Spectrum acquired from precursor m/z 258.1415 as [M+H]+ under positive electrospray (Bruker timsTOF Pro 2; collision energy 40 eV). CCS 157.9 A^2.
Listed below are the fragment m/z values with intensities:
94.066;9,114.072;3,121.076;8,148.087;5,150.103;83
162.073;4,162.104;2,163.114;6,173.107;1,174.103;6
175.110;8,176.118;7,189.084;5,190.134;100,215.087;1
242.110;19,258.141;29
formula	C12H17F2N3O
smiles	CC(C)c1nccc(N2CCC(OC(F)F)C2)n1
